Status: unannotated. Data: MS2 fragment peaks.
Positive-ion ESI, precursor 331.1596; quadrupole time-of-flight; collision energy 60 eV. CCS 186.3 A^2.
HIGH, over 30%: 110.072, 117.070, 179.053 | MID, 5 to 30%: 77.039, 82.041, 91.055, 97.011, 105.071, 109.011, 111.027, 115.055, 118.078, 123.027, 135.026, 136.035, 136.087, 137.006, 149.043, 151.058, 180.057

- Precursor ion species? [M+H]+
- What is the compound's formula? C17H22N4OS
- Identify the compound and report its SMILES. CC1CCc2c(C(=O)NC(C)c3nnc4n3CCC4)csc2C1
